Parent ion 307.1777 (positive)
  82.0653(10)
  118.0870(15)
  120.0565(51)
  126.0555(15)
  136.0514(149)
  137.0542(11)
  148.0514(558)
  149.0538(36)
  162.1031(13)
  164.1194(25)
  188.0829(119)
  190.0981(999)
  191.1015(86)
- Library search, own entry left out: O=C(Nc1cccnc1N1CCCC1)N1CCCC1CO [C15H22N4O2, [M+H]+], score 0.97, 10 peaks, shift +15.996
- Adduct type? [M+H]+
- Candidate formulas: C14H27ClN2O3 (-1.9 ppm), C15H22N4O3 (+4.0 ppm), C14H26O7 (+8.4 ppm), C12H23F5N2O (-8.6 ppm), C15H25ClF2N2 (+9.8 ppm); 17 CHNOPSFCl formulas within 10 ppm
- what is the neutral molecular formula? C15H22N4O3
- Name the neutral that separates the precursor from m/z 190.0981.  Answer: C5H11NO2
- Predicted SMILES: O=C(Nc1cccnc1N1CCCC1)N1CC(O)CC1CO
- Which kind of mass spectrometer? Bruker timsTOF Pro 2
- Collision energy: 40 eV
